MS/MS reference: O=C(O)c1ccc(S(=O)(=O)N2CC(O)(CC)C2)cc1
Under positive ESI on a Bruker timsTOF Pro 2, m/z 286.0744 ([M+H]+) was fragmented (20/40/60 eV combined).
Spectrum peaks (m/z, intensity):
strong (>30%): 65.0391 [C5H5+] 82.0650 [C5H8N+] 121.0288 [C7H5O2+] 168.9960 [C7H5O3S+] 184.9907 [C7H5O4S+] 268.0638 [C12H14NO4S+]
medium (5-30%): 68.0501 [C4H6N+]
Ion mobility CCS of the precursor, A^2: 162.9
